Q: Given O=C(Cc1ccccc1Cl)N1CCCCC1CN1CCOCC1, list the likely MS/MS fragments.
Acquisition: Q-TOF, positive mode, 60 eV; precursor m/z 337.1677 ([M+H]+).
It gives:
peak_mz,relative abundance
250.0997,0.101
125.0162,1.000
98.0971,0.505
89.0391,0.052
81.0702,0.043
79.0548,0.026
70.0655,0.052
